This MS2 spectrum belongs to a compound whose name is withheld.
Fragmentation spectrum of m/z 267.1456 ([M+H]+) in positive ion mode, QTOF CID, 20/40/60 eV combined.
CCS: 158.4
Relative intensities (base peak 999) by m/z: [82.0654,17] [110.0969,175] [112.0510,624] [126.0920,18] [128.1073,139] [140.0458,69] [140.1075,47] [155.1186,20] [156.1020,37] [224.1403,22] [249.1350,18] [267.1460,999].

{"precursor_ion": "C12H19N4O3+", "formula": "C12H18N4O3", "groups": "amide; piperidine", "smiles": "Cn1cnn(CC(=O)N2CCCC3COCC32)c1=O"}
